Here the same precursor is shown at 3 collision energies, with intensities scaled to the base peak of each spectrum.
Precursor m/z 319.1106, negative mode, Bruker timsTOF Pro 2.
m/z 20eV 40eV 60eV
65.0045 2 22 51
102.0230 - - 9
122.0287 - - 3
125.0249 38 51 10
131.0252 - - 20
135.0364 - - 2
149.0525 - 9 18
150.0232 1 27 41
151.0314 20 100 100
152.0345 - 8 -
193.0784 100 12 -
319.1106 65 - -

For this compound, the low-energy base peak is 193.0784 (C10H10FN2O-) and the high-energy base peak is 151.0314 (C7H4FN2O-).
adduct: [M-H]-
fragments: 193.0784 C10H10FN2O-; 151.0314 C7H4FN2O-; 150.0232 C7H3FN2O-; 149.0525 C8H6FN2-; 131.0252 C7H3N2O-; 125.0249 C6H5O3-
formula: C16H17FN2O4
smiles: COC(=O)c1coc(C(=O)Nc2ccc(F)cc2NC(C)C)c1
